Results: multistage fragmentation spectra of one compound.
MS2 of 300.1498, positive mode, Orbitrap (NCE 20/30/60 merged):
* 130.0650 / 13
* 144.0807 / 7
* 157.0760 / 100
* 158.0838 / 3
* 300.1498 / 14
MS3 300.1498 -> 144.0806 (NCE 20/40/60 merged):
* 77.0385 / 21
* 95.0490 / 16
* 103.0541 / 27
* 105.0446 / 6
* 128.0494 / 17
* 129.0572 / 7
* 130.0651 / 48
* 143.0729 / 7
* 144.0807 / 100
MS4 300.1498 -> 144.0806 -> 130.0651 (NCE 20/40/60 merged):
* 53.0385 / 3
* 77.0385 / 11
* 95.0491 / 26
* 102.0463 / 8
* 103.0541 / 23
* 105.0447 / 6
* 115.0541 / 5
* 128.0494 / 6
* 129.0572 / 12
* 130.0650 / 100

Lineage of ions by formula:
C20H18N3+ -(C10H8N2)-> C10H10N+ -(CH2)-> C9H8N+
Which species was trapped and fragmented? [M+H]+. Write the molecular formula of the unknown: C20H17N3. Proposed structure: c1ccc2nc(CNCc3ccc4ccccc4n3)ccc2c1. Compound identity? bis(quinolylmethyl)amine.
